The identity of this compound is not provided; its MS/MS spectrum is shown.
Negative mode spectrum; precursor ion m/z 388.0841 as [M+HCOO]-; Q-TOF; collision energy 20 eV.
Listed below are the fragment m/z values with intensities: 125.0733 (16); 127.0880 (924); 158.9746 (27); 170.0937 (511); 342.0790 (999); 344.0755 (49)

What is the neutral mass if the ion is [M+HCOO]-? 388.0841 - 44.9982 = 343.0859 Da.
With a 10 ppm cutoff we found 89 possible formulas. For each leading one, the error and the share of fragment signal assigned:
C10H16ClF2N5O4 0.0 ppm, 100%
C9H16F3N7S2 -0.5 ppm, 100%
C15H19Cl2N3O2 +1.4 ppm, 98%
C10H21N3O6S2 -3.7 ppm, 100%
C11H12ClF2N9 -3.9 ppm, 100%
Coverage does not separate C15H19Cl2N3O2 from C9H16F3N7S2; the formula is C15H19Cl2N3O2 (+1.4 ppm, RDBE 7).
My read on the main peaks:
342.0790 C15H18Cl2N3O2-, loss of formic acid from the adduct (CH2O2)
170.0937 C7H12N3O2-, loss of C9H8Cl2O2
127.0880 C6H11N2O-, loss of C10H9Cl2NO3
Portions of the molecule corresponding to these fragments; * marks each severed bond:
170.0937 *NC(=O)N1CCCC1C(=O)NC
127.0880 *N1CCCC1C(=O)NC
The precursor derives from N1-[2-(3,5-dichlorophenyl)ethyl]-N2-methylpyrrolidine-1,2-dicarboxamide (C15H19Cl2N3O2), SMILES CNC(=O)C1CCCN1C(=O)NCCc1cc(Cl)cc(Cl)c1.
